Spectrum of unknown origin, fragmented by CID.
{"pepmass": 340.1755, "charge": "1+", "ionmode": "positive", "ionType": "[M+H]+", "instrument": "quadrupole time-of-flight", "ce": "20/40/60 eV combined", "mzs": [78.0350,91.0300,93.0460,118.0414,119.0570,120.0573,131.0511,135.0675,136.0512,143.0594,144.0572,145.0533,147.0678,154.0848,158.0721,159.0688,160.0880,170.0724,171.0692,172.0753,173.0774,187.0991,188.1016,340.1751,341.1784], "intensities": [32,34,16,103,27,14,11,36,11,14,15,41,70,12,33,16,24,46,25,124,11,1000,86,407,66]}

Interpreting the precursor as [M+H]+ gives M = 340.1755 - 1.0073, i.e. 339.1682 Da.
Elemental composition C16H20F3N5 (+3.4 ppm, RDBE 8), picked from 31 formulas within 10 ppm.
Product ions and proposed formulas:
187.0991 C10H11N4+, loss of C6H10F3N
172.0753 C9H8N4+, loss of C7H13F3N
170.0724 C10H8N3+, loss of C6H13F3N2
147.0678 C7H7N4+, loss of C9H14F3N
118.0414 C6H4N3+, loss of C10H17F3N2
Fragment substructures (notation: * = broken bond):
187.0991 *C1CC(Nc2nc(C)cc(C#N)n2)C1
172.0753 *c1cc(C#N)nc(NC2CC(*)C2)n1
147.0678 *C(*)Nc1nc(C)cc(C#N)n1
118.0414 *c1nc(C)cc(C#N)n1
Assigned: 6-methyl-2-({3-[4-(trifluoromethyl)piperidin-1-yl]cyclobutyl}amino)pyrimidine-4-carbonitrile / C16H20F3N5 / Cc1cc(C#N)nc(NC2CC(N3CCC(C(F)(F)F)CC3)C2)n1
